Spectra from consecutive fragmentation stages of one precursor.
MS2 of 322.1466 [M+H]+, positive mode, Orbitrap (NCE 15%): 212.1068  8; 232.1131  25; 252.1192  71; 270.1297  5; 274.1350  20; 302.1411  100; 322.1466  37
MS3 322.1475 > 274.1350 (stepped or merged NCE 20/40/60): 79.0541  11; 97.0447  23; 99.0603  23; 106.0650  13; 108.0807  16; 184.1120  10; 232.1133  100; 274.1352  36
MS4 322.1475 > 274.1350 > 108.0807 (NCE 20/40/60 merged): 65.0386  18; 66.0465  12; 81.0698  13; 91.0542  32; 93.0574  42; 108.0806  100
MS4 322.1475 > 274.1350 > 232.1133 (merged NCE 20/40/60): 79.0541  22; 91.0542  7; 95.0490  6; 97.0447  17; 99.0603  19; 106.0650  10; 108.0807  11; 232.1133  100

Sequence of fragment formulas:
C15H18F2N5O+ -(FHN2)-> C15H17FN3O+ -(C8H7FN2O)-> C7H10N+
C15H18F2N5O+ -(FHN2)-> C15H17FN3O+ -(CH2N2)-> C14H15FNO+
FORMULA: C15H17F2N5O
SMILES: n1n[nH]nc1Cc1cccc(NC(=O)C2CCCC(F)(F)C2)c1
